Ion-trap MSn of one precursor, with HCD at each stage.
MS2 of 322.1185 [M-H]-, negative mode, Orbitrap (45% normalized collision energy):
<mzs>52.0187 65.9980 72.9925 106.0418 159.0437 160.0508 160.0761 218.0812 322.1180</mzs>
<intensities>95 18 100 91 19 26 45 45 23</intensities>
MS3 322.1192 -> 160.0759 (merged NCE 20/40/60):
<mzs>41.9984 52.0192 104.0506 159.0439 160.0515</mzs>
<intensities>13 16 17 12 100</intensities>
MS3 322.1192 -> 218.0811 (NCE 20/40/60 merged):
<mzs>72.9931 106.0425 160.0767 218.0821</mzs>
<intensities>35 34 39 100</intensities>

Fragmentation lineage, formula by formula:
C18H16N3O3- -(C8H6N2O2)-> C10H10NO-
Top-ranked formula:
C18H17N3O3
Tentative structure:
COc1ccccc1CCC(=O)Nc1cc(-c2cccnc2)no1
Compound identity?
3-(2-METHOXYPHENYL)-N-[3-(PYRIDIN-3-YL)-1,2-OXAZOL-5-YL]PROPANAMIDE
